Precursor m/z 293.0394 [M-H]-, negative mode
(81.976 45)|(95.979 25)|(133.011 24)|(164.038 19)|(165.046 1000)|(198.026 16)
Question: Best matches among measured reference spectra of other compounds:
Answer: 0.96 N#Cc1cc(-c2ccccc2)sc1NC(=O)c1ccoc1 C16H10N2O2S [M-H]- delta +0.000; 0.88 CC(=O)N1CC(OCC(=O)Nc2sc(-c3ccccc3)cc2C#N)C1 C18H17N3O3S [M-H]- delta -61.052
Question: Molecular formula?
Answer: C16H10N2O2S
Question: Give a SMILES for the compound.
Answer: N#Cc1cc(-c2ccccc2)sc1NC(=O)c1ccco1
Question: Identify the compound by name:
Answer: N-(3-cyano-5-phenylthiophen-2-yl)furan-2-carboxamide
Question: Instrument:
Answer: Bruker timsTOF Pro 2
Question: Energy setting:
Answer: 60 eV
Question: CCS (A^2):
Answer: 167.3
